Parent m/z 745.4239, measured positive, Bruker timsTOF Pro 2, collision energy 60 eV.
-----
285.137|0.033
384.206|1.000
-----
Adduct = [2M+Na]+
Formula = C20H28FN3O2
Fragments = 384.206 C20H28FN3NaO2+, 285.137 C15H19FN2NaO+
Smiles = CC(C)CNC(=O)N1CCCC(CC(=O)N2CCc3cc(F)ccc32)C1
